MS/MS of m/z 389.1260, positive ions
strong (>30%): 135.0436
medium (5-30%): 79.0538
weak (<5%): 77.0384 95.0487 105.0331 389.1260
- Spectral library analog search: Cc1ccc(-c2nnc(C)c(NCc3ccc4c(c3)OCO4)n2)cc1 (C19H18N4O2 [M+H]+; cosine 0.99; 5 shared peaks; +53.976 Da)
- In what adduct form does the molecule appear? [M+H]+
- What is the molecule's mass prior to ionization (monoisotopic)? 388.1190
- Give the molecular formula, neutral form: C20H21ClN2O4
- Marker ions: 135.0436 = methylenedioxybenzyl or methoxybenzoyl
- Chemical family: Benzodioxoles
- Structure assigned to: fipexide
- Report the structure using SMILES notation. c1cc(OCC(=O)N2CCN(Cc3ccc4c(c3)OCO4)CC2)ccc1Cl
- Which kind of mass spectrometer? Orbitrap ID-X
- Energy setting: stepped or merged NCE 15/20/60
